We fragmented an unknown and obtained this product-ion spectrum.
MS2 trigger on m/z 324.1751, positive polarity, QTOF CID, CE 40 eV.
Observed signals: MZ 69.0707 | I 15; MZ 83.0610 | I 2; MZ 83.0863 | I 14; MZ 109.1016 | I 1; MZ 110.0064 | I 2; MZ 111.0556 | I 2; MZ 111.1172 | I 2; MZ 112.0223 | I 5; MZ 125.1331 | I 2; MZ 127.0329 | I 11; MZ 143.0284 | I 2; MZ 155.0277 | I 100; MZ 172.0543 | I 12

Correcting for [M+H]+, the parent compound comes out at 324.1751 - 1.0073 = 323.1678 Da.
Taking C16H25N3O2S from the 27 candidates at 10 ppm (+3.3 ppm error, RDBE 6).
Working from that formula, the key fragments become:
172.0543 C6H10N3OS+, loss of C10H16O
155.0277 C6H7N2OS+, loss of C10H19NO
127.0329 C5H7N2S+, loss of C11H19NO2
112.0223 C5H6NS+, loss of C11H20N2O2
83.0863 C6H11+, loss of C10H15N3O2S
69.0707 C5H9+, loss of C11H17N3O2S
These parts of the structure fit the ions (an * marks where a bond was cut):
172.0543 *NCc1nc(C)c(C(N)=O)s1
155.0277 *Cc1nc(C)c(C(N)=O)s1
127.0329 *NCc1nc(C)c(*)s1
112.0223 *Cc1nc(C)c(*)s1
Solution: 2-{[2-(3,3-dimethylcyclohexyl)acetamido]methyl}-4-methyl-1,3-thiazole-5-carboxamide (C16H25N3O2S), SMILES Cc1nc(CNC(=O)CC2CCCC(C)(C)C2)sc1C(N)=O.
